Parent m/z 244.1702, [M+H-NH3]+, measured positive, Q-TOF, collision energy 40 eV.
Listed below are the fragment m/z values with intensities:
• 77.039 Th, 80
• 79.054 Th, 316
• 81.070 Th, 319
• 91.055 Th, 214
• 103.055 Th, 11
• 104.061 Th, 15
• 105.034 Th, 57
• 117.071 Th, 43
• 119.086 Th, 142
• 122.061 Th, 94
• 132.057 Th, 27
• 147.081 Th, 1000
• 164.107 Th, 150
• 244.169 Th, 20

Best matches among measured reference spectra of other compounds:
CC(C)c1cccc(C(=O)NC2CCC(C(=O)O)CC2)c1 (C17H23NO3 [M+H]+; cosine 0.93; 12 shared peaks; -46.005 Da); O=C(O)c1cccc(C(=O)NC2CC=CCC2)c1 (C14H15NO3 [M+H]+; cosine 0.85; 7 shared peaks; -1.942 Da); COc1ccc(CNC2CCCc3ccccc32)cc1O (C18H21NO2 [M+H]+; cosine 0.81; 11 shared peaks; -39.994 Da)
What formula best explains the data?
C16H24N2O
Main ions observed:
164.107 C10H14NO+; 147.081 C10H11O+; 91.055 C7H7+; 81.070 C6H9+; 79.054 C6H7+
Characteristic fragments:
105.034 = benzoyl, 91.055 = benzyl/tropylium, 77.039 = phenyl
Structural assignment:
CC(C)c1ccc(C(=O)NC2CCC(N)CC2)cc1
